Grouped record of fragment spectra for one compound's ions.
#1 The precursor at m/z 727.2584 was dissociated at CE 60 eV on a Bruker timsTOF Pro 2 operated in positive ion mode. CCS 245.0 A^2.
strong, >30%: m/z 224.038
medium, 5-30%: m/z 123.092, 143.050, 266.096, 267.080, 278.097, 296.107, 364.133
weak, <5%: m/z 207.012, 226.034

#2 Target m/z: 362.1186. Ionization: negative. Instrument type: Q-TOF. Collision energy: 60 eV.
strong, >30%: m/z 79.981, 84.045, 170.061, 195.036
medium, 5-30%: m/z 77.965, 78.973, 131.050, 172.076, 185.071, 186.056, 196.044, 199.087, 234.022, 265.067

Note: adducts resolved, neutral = 363.1256 from 727.2584 as [2M+H]+; 363.1259 from 362.1186 as [M-H]-.
Question: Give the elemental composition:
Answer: C17H21N3O4S
Question: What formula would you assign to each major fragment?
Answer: from the [M-H]- precursor, 195.036 C9H9NO2S-, 170.061 C11H8NO-, 84.045 C4H6NO-, 79.981 H2NO2S-, 78.973 HNO2S-
Question: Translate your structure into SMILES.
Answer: c1(S(N)(=O)=O)cc(C(=O)N2CCN(C(=O)C3CC3)C2)cc2c1CCC2
